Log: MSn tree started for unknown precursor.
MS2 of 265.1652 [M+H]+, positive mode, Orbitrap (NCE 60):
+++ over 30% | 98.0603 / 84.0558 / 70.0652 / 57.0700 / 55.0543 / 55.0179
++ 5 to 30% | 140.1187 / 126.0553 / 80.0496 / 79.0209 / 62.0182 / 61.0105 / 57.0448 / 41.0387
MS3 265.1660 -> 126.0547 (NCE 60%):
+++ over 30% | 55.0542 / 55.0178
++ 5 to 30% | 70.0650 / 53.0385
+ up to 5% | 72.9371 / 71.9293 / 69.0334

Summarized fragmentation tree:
C13H21N4O2+ -(C7H13N3)-> C6H8NO2+
Formula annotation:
C13H20N4O2
Top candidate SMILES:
CC(C)Cn1cc(NC(=O)C2CCNC(=O)C2)cn1
